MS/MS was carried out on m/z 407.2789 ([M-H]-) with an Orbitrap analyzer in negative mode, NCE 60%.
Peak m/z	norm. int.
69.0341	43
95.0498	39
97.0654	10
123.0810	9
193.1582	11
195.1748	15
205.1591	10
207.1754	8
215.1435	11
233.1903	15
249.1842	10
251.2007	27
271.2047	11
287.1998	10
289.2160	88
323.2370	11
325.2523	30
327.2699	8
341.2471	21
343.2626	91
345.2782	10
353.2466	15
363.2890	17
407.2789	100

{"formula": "C24H40O5", "smiles": "CC(CCC(=O)O)C1CCC2C3C(O)CC4CC(O)CCC4(C)C3CC(O)C12C", "reported_from": "Homo sapiens, Caenorhabditis elegans"}
